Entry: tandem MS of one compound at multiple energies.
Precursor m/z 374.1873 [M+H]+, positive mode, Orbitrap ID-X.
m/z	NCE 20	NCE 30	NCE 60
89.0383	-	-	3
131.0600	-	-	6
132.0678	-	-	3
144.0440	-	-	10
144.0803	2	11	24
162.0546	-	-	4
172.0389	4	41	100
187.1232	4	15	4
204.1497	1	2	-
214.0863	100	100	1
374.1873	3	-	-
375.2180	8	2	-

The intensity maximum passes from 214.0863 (C13H12NO2+) at low energy to 172.0389 (C10H6NO2+) at high energy.
1. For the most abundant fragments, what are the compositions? 214.0863 C13H12NO2+, 187.1232 C12H15N2+, 172.0389 C10H6NO2+, 144.0803 C10H10N+, 144.0440 C9H6NO+
2. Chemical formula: C23H23N3O2
3. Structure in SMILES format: CC(C)n1cc(C(=O)NCCc2c[nH]c3ccccc23)c2ccccc2c1=O
